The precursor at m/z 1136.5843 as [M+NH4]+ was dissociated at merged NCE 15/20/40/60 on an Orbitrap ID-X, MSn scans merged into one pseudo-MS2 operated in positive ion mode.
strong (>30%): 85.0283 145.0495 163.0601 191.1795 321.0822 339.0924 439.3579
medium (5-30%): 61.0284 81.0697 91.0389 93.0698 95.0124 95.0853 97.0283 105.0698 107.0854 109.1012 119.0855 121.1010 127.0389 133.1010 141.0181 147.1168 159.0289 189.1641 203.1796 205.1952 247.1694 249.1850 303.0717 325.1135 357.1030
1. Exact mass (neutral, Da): 1118.5509
2. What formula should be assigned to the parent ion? C54H90NO24+
3. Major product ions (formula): 163.0601 C6H11O5+, 159.0289 C6H7O5+, 145.0495 C6H9O4+, 141.0181 C6H5O4+, 127.0389 C6H7O3+, 95.0124 C5H3O2+, 91.0389 C3H7O3+, 85.0283 C4H5O2+
4. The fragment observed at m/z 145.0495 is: C6H9O4+
5. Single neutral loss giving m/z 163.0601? C48H79NO19
6. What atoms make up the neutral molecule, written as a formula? C54H86O24
7. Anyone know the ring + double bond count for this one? 12
8. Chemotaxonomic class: Lipids and lipid-like molecules > Prenol lipids > Terpene glycosides
9. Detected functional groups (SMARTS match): carboxylic acid; ester; alcohol; glycoside
10. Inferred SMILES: CC1(C)CCC2(C(=O)OC3OC(CO)C(O)C(O)C3O)CCC3(C)C(=CCC4C5(C)CCC(OC6OC(C(=O)O)C(OC7OC(CO)C(O)C(O)C7O)C(OC7OC(CO)C(O)C(O)C7O)C6O)C(C)(C)C5CCC43C)C2C1
